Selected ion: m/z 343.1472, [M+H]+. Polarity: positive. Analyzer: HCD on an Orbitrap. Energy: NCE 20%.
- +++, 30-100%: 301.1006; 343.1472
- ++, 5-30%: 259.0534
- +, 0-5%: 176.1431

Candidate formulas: C19H22N2O2S (-0.8 ppm), C10H24FN6O2PS (-1.1 ppm), C15H25ClF2O4 (-3.0 ppm); 30 CHNOPSFCl formulas within 5 ppm
Provide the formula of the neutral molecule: C19H22N2O2S
The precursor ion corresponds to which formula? C19H23N2O2S+
Give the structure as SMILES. CC(C)c1cccc(C(C)C)c1NC1=NS(=O)(=O)c2ccccc21
